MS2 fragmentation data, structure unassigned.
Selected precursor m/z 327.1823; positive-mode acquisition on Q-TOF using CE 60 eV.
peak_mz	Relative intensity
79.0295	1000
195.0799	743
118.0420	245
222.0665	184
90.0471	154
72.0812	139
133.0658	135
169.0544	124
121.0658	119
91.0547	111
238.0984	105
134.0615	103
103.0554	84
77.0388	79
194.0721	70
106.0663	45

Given [M+H]+, one obtains M = 327.1823 - 1.0073 = 326.1750 Da.
A 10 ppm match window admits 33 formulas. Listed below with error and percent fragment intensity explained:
C18H22N4O2 +2.3 ppm, 95%
C16H27N2O3P -2.8 ppm, 95%
C11H19FN10O +7.0 ppm, 95%
Coverage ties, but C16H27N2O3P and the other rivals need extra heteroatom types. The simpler C18H22N4O2 is right (+2.3 ppm; RDBE 10).
My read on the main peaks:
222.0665 C13H8N3O+, loss of C5H15NO
118.0420 C6H4N3+, loss of C12H19NO2
90.0471 C7H6+, loss of C11H17N4O2
79.0295 C4H3N2+, loss of C14H20N2O2
72.0812 C4H10N+, loss of C14H13N3O2
Observed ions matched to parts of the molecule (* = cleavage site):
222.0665 *c1cccc(C(*)CNC(=O)c2cnccn2)c1
79.0295 *c1cnccn1
72.0812 *N1CCCC1
Result: N-[2-(3-methoxyphenyl)-2-(pyrrolidin-1-yl)ethyl]pyrazine-2-carboxamide | C18H22N4O2 | COc1cccc(C(CNC(=O)c2cnccn2)N2CCCC2)c1
